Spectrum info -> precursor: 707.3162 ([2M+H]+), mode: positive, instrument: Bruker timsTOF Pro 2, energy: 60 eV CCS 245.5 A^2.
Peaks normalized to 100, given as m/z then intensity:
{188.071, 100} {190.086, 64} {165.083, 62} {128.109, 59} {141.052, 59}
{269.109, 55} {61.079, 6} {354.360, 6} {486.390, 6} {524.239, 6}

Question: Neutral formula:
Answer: C20H20FN3O2
Question: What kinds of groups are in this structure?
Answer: amide, aniline nitrogen, benzene ring, aryl fluoride
Question: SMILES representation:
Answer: c12ccc(F)cc1N(C(=O)c1cccc(C(=O)NC3CC3)c1)CCN2C
